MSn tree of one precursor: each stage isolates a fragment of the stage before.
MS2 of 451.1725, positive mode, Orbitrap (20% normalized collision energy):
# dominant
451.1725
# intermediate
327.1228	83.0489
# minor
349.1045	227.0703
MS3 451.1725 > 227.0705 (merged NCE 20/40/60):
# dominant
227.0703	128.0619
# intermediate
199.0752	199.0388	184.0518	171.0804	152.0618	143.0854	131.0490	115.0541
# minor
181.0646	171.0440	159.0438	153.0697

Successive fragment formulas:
C24H28NaO7+ -(C10H17NaO4)-> C14H11O3+
Give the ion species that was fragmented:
[M+Na]+
What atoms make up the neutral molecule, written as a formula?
C24H28O7
Chemical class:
Phenylpropanoids and polyketides > Coumarins and derivatives
Natural-product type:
Shikimates and Phenylpropanoids; Coumarins; Pyranocoumarins
Assigned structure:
CC=C(C)C(=O)OC1C(OC(=O)CC(C)C)c2c(ccc3ccc(=O)oc23)OC1(C)C
Molecule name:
Praeruptorin E
Source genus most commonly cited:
Rhinacanthus
